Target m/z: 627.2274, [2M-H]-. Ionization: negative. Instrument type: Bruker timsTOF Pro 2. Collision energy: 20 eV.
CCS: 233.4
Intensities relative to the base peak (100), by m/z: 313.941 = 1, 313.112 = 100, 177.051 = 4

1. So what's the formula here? C16H15FN4O2
2. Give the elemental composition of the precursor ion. C32H29F2N8O4-
